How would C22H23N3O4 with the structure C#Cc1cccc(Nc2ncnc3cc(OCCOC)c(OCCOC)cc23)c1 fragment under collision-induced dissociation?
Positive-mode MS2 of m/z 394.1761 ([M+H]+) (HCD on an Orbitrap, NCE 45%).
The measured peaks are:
strong (>30%): 278.0930 [C16H12N3O2+]
medium (5-30%): 59.0489 [C3H7O+] 250.0975 [C15H12N3O+] 304.1088 [C18H14N3O2+] 336.1345 [C19H18N3O3+]
weak (<5%): 276.0777 [C16H10N3O2+] 277.0852 292.1087 [C17H14N3O2+]
